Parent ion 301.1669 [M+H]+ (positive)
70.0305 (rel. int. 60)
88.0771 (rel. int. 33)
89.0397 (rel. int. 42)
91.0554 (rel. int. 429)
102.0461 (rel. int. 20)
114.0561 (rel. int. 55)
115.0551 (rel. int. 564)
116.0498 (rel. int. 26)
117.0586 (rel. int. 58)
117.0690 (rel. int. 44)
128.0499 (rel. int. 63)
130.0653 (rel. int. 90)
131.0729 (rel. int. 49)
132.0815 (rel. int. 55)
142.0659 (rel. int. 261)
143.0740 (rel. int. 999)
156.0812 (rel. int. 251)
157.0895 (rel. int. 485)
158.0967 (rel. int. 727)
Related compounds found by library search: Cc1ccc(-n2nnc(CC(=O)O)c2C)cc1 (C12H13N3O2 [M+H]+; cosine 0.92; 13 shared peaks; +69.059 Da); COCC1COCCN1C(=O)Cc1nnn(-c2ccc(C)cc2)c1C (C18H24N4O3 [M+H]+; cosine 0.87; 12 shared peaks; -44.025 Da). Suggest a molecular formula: C16H20N4O2. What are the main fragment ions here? 114.0561 C5H8NO2+; 91.0554 C7H7+; 70.0305 C3H4NO+. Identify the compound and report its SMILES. c1(CC(=O)N2CCOCC2)nnn(-c2ccc(C)cc2)c1C. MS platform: Bruker timsTOF Pro 2. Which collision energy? 60 eV. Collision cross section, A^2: 175.3.
